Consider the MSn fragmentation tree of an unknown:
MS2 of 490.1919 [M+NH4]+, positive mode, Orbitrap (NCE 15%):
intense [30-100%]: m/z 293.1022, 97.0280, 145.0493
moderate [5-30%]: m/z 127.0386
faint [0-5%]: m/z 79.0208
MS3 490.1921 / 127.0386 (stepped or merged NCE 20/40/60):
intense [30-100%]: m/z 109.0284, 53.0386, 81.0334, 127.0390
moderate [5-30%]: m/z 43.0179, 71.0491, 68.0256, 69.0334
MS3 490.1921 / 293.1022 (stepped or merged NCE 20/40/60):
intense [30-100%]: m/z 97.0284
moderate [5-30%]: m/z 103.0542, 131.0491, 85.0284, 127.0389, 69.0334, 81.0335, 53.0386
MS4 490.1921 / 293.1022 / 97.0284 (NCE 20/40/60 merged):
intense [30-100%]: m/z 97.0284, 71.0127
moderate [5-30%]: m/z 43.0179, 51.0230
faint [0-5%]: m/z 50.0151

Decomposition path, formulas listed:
C21H32NO12+, minus C15H25NO9 gives C6H7O3+
C21H32NO12+, minus C6H15NO6 gives C15H17O6+, minus C10H12O4 gives C5H5O2+
{"formula": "C21H28O12", "class": "Cinnamic acid esters", "smiles": "O=C(C=Cc1ccccc1)OC1C(CO)OC(CO)(OC2OC(CO)C(O)C(O)C2O)C1O"}
